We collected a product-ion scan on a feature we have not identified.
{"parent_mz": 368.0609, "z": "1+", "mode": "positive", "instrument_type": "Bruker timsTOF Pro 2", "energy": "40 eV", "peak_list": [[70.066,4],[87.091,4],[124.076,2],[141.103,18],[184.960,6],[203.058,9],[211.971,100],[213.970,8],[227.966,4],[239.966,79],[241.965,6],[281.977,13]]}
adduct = [M+H]+
formula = C15H18BrN3O3
smiles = NC1CCN(C(=O)CCN2C(=O)COc3cc(Br)ccc32)C1
name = 4-{3-[(3R)-3-aminopyrrolidin-1-yl]-3-oxopropyl}-7-bromo-3,4-dihydro-2H-1,4-benzoxazin-3-one
